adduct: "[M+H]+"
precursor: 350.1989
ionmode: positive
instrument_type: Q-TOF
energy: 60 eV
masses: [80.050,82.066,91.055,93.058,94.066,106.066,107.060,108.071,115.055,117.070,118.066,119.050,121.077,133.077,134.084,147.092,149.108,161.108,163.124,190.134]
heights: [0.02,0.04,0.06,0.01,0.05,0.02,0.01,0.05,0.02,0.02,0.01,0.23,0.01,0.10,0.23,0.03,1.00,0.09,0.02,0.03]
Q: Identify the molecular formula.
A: C20H23N5O
Q: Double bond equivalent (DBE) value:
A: 12
Q: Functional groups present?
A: tertiary amine; benzene ring; imidazole
Q: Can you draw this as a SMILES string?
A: o1c(CN2CCc3c(nc(C4CC4)n3C)C2)nnc1-c1ccc(C)cc1
